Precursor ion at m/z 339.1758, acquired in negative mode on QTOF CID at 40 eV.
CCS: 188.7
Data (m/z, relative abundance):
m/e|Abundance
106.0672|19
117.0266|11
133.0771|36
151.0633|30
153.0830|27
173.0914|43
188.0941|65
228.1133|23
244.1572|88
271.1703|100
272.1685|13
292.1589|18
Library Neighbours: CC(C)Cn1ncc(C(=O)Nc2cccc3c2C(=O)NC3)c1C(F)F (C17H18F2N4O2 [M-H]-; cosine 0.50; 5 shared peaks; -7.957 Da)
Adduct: [M-H]-
Formula: C15H22F2N6O
Rdbe: 7
Groups: amide; pyrazole
Smiles: C(=O)(Nc1nc(C(C)C)nn1C)c1cnn(CC(C)C)c1C(F)F
